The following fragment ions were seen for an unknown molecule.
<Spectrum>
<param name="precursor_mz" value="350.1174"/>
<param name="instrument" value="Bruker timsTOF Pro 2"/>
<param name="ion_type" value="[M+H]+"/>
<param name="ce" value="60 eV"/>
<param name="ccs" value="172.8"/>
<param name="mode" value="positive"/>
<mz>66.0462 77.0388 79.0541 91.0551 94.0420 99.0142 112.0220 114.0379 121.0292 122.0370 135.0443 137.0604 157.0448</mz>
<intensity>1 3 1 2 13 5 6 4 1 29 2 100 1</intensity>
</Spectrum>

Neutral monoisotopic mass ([M+H]+): 350.1174 - 1.0073 = 349.1101 Da
84 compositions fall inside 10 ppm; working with C16H19N3O4S (+1.4 ppm; RDBE 9).
Top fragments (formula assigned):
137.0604 C8H9O2+, loss of C8H11N3O2S
114.0379 C5H8NS+, loss of C11H12N2O4
112.0220 C5H6NS+, loss of C11H14N2O4
99.0142 C4H5NS+, loss of C12H15N2O4
Best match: CCc1ncc(C(=O)NCc2ccc(OCC(N)=O)c(OC)c2)s1 [C16H19N3O4S]
